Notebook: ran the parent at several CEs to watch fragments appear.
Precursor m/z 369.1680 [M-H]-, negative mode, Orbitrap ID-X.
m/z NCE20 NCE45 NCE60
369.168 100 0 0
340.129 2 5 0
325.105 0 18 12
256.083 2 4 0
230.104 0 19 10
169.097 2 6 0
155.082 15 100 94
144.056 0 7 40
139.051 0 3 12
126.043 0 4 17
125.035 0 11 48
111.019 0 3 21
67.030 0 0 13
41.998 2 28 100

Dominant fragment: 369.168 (C18H21N6O3-) at low energy, 41.998 (CNO-) at high energy.
{"fragments": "325.105 C15H13N6O3-, 230.104 C11H12N5O-, 155.082 C7H11N2O2-, 144.056 C8H6N3-, 139.051 C6H7N2O2-, 125.035 C5H5N2O2-, 111.019 C4H3N2O2-, 67.030 C3H3N2-", "formula": "C18H22N6O3", "smiles": "CCC1(CC)NC(=O)N(CC(=O)NCc2ccnc(-n3ccnc3)c2)C1=O"}
